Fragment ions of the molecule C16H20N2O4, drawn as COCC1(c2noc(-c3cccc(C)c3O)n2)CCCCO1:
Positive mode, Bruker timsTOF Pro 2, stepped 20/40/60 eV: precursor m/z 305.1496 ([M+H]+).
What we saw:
97.0656 -- 100 [C6H9O+] | 129.0916 -- 37 [C7H13O2+] | 171.1133 -- 30 [C8H15N2O2+] | 79.0550 -- 14 [C6H7+] | 135.0446 -- 12 |
77.0394 -- 11 [C6H5+] | 69.0707 -- 8 [C5H9+] | 115.0874 -- 5
Ion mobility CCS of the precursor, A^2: 169.8
